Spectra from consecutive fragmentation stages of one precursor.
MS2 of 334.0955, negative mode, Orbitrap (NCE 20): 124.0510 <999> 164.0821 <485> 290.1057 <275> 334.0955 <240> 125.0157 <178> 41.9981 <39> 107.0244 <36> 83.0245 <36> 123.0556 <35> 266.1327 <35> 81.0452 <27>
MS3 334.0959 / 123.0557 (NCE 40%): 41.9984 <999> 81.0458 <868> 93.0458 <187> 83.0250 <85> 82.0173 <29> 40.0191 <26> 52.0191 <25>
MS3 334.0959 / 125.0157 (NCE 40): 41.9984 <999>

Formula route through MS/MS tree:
C16H17ClN3O3-, minus C9H11N3O3 gives C7H6Cl-
Adduct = [M-H]-
Formula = C16H18ClN3O3
Smiles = CC(C)(Cc1ccccc1Cl)NC(=O)Cn1ccc(C(=O)O)n1
